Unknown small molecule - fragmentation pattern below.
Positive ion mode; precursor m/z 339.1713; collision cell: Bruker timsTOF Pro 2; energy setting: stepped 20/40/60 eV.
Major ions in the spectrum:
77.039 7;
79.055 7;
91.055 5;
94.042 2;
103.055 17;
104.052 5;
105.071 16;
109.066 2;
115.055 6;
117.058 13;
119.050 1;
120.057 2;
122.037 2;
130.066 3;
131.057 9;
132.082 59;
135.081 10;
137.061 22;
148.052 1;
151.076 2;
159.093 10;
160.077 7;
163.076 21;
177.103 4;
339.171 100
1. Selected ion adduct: [M+H]+
2. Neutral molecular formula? C20H22N2O3
3. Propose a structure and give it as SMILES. COc1cccc2c1OCC(NC(=O)c1ccc3c(n1)CCCC3)C2
4. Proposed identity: N-(8-methoxy-3,4-dihydro-2H-1-benzopyran-3-yl)-5,6,7,8-tetrahydroquinoline-2-carboxamide
